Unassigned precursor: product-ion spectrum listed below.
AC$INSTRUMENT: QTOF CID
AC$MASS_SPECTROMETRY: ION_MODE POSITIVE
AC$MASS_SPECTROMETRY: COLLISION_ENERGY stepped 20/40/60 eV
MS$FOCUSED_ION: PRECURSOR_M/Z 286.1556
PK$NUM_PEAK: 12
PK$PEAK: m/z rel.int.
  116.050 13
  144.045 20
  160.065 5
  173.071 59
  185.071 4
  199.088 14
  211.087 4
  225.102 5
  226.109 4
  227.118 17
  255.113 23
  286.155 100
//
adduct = [M+H]+
formula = C16H19N3O2
groups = amide, phenol, aniline nitrogen, benzene ring, pyridine, piperidine
smiles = CNC(=O)C1CCN(c2ccc3cccc(O)c3n2)CC1
